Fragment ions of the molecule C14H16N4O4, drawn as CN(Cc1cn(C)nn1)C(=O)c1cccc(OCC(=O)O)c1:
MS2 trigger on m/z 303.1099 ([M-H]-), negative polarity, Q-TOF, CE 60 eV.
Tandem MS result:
```text
#1 201.066=11
#2 174.055=9 "C10H8NO2-"
#3 172.040=17 "C10H6NO2-"
#4 161.049=4
#5 160.040=7 "C9H6NO2-"
#6 159.033=12
#7 150.056=53 "C8H8NO2-"
#8 148.040=26 "C8H6NO2-"
#9 146.025=79 "C8H4NO2-"
#10 144.045=34 "C9H6NO-"
#11 132.044=3 "C8H6NO-"
#12 131.037=4
#13 118.035=5
#14 118.030=37 "C7H4NO-"
#15 107.051=3 "C7H7O-"
#16 106.043=5 "C5H4N3-"
#17 93.035=100 "C6H5O-"
#18 92.028=85
```
CCS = 166.6
